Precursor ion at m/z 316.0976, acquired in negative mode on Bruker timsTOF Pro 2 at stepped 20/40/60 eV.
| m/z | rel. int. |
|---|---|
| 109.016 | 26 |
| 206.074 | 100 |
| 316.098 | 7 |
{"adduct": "[M-H]-", "candidate_formulas": "C15H16ClN5O (+1.7 ppm), C10H21F2N3O2S2 (+1.7 ppm), C15H15F4NO2 (+3.1 ppm), C13H21ClN3O2P (-3.5 ppm), C13H12FN7O2 (+3.9 ppm); 55 CHNOPSFCl formulas within 10 ppm", "formula": "C15H16ClN5O", "precursor_ion": "C15H15ClN5O-", "fragments": "206.074 C12H13ClN-; 109.016 C3HN4O-", "groups": "amide; benzene ring; aryl chloride", "smiles": "O=C(Cn1cnnn1)N1CC2(CCCC2)c2cccc(Cl)c21"}
